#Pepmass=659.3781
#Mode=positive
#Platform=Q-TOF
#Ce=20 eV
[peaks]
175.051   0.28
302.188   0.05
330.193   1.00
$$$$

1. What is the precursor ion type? [2M+H]+
2. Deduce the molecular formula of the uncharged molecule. C17H23N5O2
3. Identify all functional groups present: amide; methoxy; benzene ring
4. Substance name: N-cyclopropyl-4-methoxy-N-(3-methylbutan-2-yl)-3-(1H-1,2,3,4-tetrazol-1-yl)benzamide
5. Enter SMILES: COc1ccc(C(=O)N(C2CC2)C(C)C(C)C)cc1-n1cnnn1
